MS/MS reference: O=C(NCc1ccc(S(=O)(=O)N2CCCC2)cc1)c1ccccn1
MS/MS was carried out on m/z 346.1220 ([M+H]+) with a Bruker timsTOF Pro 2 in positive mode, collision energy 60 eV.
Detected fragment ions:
**Tall, over 30%** 160.1127; 118.0663 [C8H8N+]
**Medium, 5 to 30%** 91.0555 [C7H7+]; 119.0738; 117.0583 [C8H7N+]
**Short, up to 5%** 106.0664 [C7H8N+]; 78.0355 [C2H8NS+]; 132.0815; 131.0863; 90.0472 [C7H6+]; 159.1070; 130.0656
